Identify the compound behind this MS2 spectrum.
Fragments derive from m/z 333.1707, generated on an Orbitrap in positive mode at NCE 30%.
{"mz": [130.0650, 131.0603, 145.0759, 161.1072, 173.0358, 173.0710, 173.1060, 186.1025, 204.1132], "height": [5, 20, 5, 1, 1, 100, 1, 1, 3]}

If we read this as [M+H]+, the neutral should be 333.1707 - 1.0073 = 332.1634 Da.
Within 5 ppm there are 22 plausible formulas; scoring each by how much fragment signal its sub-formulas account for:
C10H18F2N10O +0.3 ppm, 25%
C20H20N4O -0.9 ppm, 99%
C12H22ClFN8 -1.7 ppm, 76%
C17H21FN4O2 -4.3 ppm, 99%
C8H23F2N8O2P -4.6 ppm, 84%
Equal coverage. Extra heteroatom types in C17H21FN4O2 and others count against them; C20H20N4O stands (-0.9 ppm, RDBE 13).
Annotated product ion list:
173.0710 C10H9N2O+, loss of C10H12N2
145.0759 C9H9N2+, loss of C11H12N2O
131.0603 C8H7N2+, loss of C12H14N2O
130.0650 C9H8N+, loss of C11H13N3O
Likely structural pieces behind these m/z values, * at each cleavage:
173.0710 *C(=O)CCc1[nH]nc2ccccc12
145.0759 *CCc1[nH]nc2ccccc12
131.0603 *Cc1[nH]nc2ccccc12
130.0650 *C(C)c1cccc(C#N)c1
This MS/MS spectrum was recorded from CC(c1cccc(C#N)c1)N(C)C(=O)CCc1[nH]nc2ccccc12, which has the formula C20H20N4O.
